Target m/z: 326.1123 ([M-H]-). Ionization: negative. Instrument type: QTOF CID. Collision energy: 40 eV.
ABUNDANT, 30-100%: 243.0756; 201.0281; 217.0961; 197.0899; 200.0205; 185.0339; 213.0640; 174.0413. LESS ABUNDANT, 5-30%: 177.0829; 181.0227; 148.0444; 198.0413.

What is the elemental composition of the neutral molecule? C15H16F3N3O2
Structure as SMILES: CCCNc1ccc(C(F)(F)F)cc1NC(=O)Cc1ccon1
Record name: 2-(1,2-oxazol-3-yl)-N-[2-(propylamino)-5-(trifluoromethyl)phenyl]acetamide
